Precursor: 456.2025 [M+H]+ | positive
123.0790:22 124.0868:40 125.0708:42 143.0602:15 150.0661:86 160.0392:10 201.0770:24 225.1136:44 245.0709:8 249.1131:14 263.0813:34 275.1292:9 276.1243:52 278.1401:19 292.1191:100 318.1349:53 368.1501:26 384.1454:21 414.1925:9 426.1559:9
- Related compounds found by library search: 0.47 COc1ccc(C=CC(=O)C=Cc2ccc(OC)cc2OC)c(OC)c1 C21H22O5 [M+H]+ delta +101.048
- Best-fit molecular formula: C26H25N5O3
- Ion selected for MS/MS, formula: C26H26N5O3+
- Peak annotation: 384.1454 C22H18N5O2+, 368.1501 C22H18N5O+, 318.1349 C18H16N5O+, 292.1191 C16H14N5O+, 278.1401 C16H16N5+, 276.1243 C16H14N5+, 249.1131 C15H13N4+, 143.0602 C9H7N2+
- Best-matching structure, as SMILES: c1cc(C2CC(=O)Nc3c2c(-c2ccccc2)nn3-c2nc(C)cc(C)n2)cc(OCC)c1O
- MS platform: Orbitrap ID-X
- Energy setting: NCE 60%
